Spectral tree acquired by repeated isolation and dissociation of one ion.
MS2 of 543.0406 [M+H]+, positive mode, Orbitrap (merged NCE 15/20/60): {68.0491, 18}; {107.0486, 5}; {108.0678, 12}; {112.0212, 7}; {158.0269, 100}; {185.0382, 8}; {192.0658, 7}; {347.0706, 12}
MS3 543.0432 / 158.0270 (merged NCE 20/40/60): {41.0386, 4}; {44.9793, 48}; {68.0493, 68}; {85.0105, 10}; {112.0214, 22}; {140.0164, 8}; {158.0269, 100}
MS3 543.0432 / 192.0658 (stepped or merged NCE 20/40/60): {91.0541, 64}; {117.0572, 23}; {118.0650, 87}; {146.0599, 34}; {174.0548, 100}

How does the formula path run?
C18H19N6O8S3+, minus C12H11N5O6S2 gives C6H8NO2S+
C18H19N6O8S3+, minus C8H9N5O5S3 gives C10H10NO3+
{"formula": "C18H18N6O8S3", "name": "Cefonicid", "smiles": "c1(C(O)C(=O)NC2C(=O)N3C(C(=O)O)=C(CSc4nnnn4CS(=O)(=O)O)CSC23)ccccc1"}
